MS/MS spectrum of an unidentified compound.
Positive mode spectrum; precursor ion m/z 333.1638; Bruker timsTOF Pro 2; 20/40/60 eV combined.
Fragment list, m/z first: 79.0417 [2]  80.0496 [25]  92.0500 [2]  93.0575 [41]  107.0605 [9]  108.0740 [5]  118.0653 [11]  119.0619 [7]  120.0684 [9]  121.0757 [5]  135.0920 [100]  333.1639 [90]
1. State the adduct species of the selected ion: [M+H]+
2. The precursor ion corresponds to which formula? C18H25N2O2S+
3. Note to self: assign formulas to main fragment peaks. 135.0920 C8H11N2+; 121.0757 C7H9N2+; 120.0684 C7H8N2+; 119.0619 C7H7N2+; 118.0653 C8H8N+; 107.0605 C6H7N2+; 93.0575 C6H7N+; 80.0496 C5H6N+
4. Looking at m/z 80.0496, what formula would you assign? C5H6N+
5. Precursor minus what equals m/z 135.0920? C10H14O2S
6. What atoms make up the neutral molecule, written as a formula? C18H24N2O2S
7. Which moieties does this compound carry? sulfonamide; benzene ring; pyridine
8. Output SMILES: c1cc(C(C)(C)C)ccc1S(=O)(=O)N(CC)Cc1ccncc1
9. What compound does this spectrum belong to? 4-tert-butyl-N-ethyl-N-[(pyridin-4-yl)methyl]benzene-1-sulfonamide
